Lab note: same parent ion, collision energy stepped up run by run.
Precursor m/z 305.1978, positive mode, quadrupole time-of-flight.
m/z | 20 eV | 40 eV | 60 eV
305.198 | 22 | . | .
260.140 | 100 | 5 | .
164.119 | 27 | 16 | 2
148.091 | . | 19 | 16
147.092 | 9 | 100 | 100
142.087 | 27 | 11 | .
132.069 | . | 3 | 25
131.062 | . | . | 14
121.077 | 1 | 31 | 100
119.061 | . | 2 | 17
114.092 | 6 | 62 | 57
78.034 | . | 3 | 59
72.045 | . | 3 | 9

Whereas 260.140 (C14H18N3O2+) is the most intense fragment under gentle conditions, 121.077 (C7H9N2+) prevails under harsh ones.
{"adduct": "[M+H]+", "fragments": "260.140 C14H18N3O2+, 164.119 C9H14N3+, 147.092 C9H11N2+, 142.087 C7H12NO2+, 132.069 C8H8N2+, 131.062 C8H7N2+, 121.077 C7H9N2+, 119.061 C7H7N2+", "formula": "C16H24N4O2", "smiles": "CCNC(=O)CCCC(=O)N1CCN(c2ccccn2)CC1"}
